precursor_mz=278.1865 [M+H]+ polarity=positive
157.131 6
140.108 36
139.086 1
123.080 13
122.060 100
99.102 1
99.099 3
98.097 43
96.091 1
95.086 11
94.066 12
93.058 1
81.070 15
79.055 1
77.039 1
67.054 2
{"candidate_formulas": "C15H23N3O2 (+0.7 ppm), C12H24FN3O3 (-3.4 ppm), C8H20FN9O (+6.3 ppm); 8 CHNOPSFCl formulas within 10 ppm", "formula": "C15H23N3O2", "fragments": "140.108 C8H14NO+, 122.060 C7H8NO+, 98.097 C6H12N+", "rdbe": "6", "smiles": "c1(C)cc(C)[nH]c1C(=O)NC1(CC(N)=O)CCCCC1", "instrument": "Bruker timsTOF Pro 2", "collision_energy": "40 eV", "ccs": "164.6"}
